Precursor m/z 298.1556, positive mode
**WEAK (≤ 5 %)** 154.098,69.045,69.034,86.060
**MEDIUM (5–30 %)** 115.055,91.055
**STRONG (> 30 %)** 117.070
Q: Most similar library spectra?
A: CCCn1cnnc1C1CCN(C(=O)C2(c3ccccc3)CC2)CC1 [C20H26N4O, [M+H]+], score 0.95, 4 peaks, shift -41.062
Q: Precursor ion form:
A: [M+H]+
Q: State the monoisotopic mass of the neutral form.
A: 297.1477
Q: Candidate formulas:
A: C12H22F3N3S (-1.1 ppm), C17H19N3O2 (+2.0 ppm), C12H19F4N3O (+6.4 ppm), C9H24ClN7S (-6.5 ppm), C13H25ClFNO3 (-8.0 ppm); 22 CHNOPSFCl formulas within 10 ppm
Q: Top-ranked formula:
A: C17H19N3O2
Q: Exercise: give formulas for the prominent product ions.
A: 154.098 C7H12N3O+; 117.070 C9H9+; 115.055 C9H7+; 91.055 C7H7+
Q: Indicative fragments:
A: 91.055 = benzyl/tropylium
Q: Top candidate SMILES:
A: c1ccc2c(c1)CC(C(=O)NC1CC(O)C1n1cccn1)C2
Q: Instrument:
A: Bruker timsTOF Pro 2
Q: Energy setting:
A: 40 eV
Q: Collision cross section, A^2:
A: 166.3
